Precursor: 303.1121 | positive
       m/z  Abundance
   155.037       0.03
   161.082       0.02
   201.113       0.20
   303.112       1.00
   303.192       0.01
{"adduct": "[M+H]+", "formula": "C14H15ClN6", "fragments": "201.113 C11H13N4+; 155.037 C7H8ClN2+", "smiles": "Cn1ccc2c(N3CC(Cn4cc(Cl)cn4)C3)ncnc21", "instrument": "Orbitrap ID-X", "collision_energy": "NCE 20"}
